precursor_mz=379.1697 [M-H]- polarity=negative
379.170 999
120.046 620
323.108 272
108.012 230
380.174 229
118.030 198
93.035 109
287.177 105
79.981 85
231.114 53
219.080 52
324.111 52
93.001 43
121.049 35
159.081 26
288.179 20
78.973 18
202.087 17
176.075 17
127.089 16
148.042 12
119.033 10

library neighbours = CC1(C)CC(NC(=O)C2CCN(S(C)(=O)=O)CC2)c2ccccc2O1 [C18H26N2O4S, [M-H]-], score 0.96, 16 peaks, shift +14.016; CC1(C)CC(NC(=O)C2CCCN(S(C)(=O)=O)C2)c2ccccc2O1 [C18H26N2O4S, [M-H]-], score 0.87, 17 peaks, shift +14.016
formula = C19H28N2O4S
precursor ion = C19H27N2O4S-
fragments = 323.108 C15H19N2O4S-, 120.046 C7H6NO-, 108.012 C2H6NO2S-
smiles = CCS(=O)(=O)N1CCC(C(=O)NC2CC(C)(C)Oc3ccccc32)CC1
instrument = Bruker timsTOF Pro 2
collision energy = 20/40/60 eV combined
ccs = 191.8
